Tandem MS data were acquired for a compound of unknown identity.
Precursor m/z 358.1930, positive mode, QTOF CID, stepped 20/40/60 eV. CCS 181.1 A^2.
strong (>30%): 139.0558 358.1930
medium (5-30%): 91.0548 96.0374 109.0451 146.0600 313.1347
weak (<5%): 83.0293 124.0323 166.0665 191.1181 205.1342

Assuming [M+H]+, what neutral mass results? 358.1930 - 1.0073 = 357.1857 Da.
Mass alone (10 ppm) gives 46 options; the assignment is C20H24FN3O2, error +1.3 ppm, RDBE 10.
Product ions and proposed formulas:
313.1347 C18H18FN2O2+, loss of dimethylamine or ethylamine (C2H7N)
146.0600 C9H8NO+, loss of C11H17FN2O
139.0558 C8H8FO+, loss of C12H17N3O
109.0451 C7H6F+, loss of C13H19N3O2; fluorobenzyl
96.0374 C6H5F+, loss of C14H20N3O2
Pieces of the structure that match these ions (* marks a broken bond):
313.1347 *C(=O)CC(CNCc1cccc(OC)c1F)C(*)c1cccnc1
139.0558 *Cc1cccc(OC)c1F
109.0451 *Cc1cccc(*)c1F
96.0374 *c1cccc(*)c1F
In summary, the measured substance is CCN1C(=O)CC(CNCc2cccc(OC)c2F)C1c1cccnc1, of composition C20H24FN3O2.
